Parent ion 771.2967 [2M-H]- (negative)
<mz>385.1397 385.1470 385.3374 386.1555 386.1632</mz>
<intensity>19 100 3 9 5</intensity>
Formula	C18H22N6O2S
Instrument	Bruker timsTOF Pro 2
Collision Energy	40 eV
Ccs	256.9
